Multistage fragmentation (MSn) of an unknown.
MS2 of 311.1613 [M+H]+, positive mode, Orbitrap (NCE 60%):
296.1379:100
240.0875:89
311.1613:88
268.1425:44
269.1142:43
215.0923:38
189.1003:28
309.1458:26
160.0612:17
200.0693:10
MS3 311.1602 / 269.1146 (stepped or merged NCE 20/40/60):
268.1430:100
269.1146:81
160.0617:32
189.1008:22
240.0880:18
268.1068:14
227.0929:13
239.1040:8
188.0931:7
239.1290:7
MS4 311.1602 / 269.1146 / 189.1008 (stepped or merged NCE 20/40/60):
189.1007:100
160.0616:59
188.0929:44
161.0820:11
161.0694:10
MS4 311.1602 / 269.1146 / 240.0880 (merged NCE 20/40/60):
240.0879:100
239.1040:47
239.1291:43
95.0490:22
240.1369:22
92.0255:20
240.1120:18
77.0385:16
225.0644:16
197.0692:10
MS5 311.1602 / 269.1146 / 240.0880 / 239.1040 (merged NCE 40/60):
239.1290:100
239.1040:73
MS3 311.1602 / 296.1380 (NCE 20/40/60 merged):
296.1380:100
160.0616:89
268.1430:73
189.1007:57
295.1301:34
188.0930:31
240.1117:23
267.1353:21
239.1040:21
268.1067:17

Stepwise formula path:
C16H19N6O+, minus C3H6 gives C13H13N6O+, minus C4H2NO gives C9H11N5+
C16H19N6O+, minus C3H6 gives C13H13N6O+, minus CH3N gives C12H10N5O+
C16H19N6O+, minus CH3 gives C15H16N6O+
FORMULA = C16H18N6O
SMILES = COc1ccc(Nc2nc(N3CCCC3)nc3[nH]ncc23)cc1
